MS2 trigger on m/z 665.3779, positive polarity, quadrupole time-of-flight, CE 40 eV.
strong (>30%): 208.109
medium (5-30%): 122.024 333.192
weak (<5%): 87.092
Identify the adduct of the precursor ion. [2M+H]+. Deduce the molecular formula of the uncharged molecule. C17H24N4O3. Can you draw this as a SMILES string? O=C(NC1CCCCC1)N1CCN(C(=O)c2ccc(O)nc2)CC1.
